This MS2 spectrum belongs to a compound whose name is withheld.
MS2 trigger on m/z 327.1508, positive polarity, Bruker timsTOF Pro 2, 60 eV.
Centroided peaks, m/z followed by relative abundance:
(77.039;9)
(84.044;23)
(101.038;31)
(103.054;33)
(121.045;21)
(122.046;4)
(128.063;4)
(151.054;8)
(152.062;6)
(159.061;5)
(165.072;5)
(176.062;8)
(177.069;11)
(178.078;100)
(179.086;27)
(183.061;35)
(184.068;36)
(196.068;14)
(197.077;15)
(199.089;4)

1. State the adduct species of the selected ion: [M+H]+
2. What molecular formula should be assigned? C19H19FN2O2
3. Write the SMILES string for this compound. O=C1CCC(C(=O)NC(Cc2ccccc2)c2ccccc2F)N1
